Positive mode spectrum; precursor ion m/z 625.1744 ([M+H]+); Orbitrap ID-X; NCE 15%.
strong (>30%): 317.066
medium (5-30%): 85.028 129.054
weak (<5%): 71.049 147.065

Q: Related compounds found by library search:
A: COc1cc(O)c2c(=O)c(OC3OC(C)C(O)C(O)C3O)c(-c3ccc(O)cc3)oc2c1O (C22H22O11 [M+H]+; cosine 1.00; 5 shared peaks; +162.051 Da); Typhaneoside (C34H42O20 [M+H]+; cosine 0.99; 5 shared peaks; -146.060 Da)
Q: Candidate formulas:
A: C18H35F3N2O16S (+1.9 ppm), C28H32O16 (-3.1 ppm), C29H35F2N2O5PS2 (-3.5 ppm), C24H29ClN8O10 (-3.8 ppm); 531 CHNOPSFCl formulas within 5 ppm
Q: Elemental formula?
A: C28H32O16
Q: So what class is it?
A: Flavonoids / Flavonoid glycosides
Q: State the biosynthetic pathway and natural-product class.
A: Shikimates and Phenylpropanoids / Flavonoids / Flavonols
Q: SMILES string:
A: OC1C(CO)OC(Oc2c(-c3ccc(O)c(OC)c3)oc3cc(O)cc(O)c3c2=O)C(OC2OC(C)C(O)C(O)C2O)C1O
Q: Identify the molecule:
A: Isorhamnetin 3-neohesperidoside
Q: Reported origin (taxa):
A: Calendula officinalis, Zea mays
